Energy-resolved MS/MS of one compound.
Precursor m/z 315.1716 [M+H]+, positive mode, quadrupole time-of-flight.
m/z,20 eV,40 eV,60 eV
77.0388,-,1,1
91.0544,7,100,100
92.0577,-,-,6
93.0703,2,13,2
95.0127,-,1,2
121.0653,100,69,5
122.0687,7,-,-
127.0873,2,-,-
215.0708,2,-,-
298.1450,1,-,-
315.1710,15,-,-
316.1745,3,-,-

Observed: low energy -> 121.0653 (C8H9O+) base peak; high energy -> 91.0544 (C7H7+) base peak.
Fragments	121.0653 C8H9O+; 93.0703 C7H9+; 91.0544 C7H7+
Formula	C18H22N2O3
Smiles	COc1ccccc1CNC1CCN(C(=O)c2ccco2)CC1
